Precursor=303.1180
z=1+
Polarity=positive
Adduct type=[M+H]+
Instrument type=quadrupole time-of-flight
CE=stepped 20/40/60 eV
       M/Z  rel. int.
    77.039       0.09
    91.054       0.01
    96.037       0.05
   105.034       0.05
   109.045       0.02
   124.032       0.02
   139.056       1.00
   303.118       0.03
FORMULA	C13H19FN2O3S
SMILES	CNS(=O)(=O)C1CCN(Cc2ccc(OC)c(F)c2)C1
